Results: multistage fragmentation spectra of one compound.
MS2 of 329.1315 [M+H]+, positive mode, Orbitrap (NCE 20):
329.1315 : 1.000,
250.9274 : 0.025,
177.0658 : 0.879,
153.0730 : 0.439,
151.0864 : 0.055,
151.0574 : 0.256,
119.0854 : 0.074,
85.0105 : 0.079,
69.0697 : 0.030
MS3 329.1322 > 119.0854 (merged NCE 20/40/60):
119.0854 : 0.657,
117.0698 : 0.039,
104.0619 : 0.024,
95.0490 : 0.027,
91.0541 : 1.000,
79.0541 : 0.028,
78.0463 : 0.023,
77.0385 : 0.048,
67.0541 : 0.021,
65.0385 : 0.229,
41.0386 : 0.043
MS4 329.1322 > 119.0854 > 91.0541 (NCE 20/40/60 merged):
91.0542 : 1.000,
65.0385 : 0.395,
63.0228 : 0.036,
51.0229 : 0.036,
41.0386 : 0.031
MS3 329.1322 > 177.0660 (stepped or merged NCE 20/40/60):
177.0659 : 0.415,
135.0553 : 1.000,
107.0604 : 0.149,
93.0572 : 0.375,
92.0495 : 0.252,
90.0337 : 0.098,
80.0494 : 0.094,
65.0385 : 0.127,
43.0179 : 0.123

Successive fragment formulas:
C18H21N2O2S+ -(C9H12S)-> C9H9N2O2+
1. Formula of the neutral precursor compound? C18H20N2O2S
2. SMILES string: CC(=O)Nc1cccc(NC(=O)C2(c3cccs3)CCCC2)c1
